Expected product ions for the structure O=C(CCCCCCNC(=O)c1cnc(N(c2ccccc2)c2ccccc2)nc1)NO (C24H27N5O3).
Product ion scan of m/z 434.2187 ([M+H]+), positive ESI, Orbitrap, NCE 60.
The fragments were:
5-30%: 220.0869 / 168.0804 [C12H10N+] / 195.0913 / 171.0550 [C10H7N2O+] / 100.0387 [C4H6NO2+] / 219.0914 / 70.0282 [C3H4NO+] / 143.0599 / 248.1178 [C16H14N3+] / 169.0881 [C12H11N+] | >30%: 274.0976 [C17H12N3O+] / 246.1025 [C16H12N3+]
